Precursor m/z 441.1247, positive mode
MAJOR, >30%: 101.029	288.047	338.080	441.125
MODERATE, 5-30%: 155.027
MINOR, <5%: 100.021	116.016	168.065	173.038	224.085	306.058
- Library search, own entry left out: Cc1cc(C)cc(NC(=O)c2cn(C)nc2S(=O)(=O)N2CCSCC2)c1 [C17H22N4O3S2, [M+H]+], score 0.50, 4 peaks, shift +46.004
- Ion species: [M+H]+
- Which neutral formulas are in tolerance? C17H29Cl2F3O3S (+1.7 ppm), C16H23F6O5P (-3.0 ppm), C18H24N4O5S2 (-3.2 ppm), C13H22ClFN8O4S (+3.9 ppm); 151 CHNOPSFCl formulas within 5 ppm
- Which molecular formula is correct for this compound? C18H24N4O5S2
- Annotate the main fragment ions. 338.080 C14H16N3O5S+; 288.047 C10H14N3O3S2+; 168.065 C8H10NO3+; 116.016 C4H6NOS+; 101.029 C4H7NS+; 100.021 C4H6NS+
- Total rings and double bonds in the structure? 9
- Putative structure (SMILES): CCn1cc(C(=O)Nc2cc(OC)cc(OC)c2)c(S(=O)(=O)N2CCSCC2)n1
- Compound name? N-(3,5-DIMETHOXYPHENYL)-1-ETHYL-3-(THIOMORPHOLINE-4-SULFONYL)-1H-PYRAZOLE-4-CARBOXAMIDE
- Which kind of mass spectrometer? Orbitrap ID-X
- Which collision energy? NCE 20
